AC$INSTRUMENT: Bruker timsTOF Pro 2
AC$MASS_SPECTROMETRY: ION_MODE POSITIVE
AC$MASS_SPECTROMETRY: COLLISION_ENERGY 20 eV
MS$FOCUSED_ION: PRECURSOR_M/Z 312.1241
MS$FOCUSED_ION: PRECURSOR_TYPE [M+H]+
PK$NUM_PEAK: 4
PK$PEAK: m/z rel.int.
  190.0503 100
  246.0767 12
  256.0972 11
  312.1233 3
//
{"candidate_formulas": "C16H22FNS2 (-3.0 ppm), C18H17NO4 (+3.4 ppm), C10H18F5NO4 (+3.9 ppm), C8H15F2N7O4 (+4.7 ppm), C13H23F2NOS2 (-6.7 ppm); 40 CHNOPSFCl formulas within 10 ppm", "formula": "C18H17NO4", "groups": "ester; imide; benzene ring", "smiles": "C(C)C(=O)Oc1cccc(N2C(=O)C3C4C=CC(C4)C3C2=O)c1"}
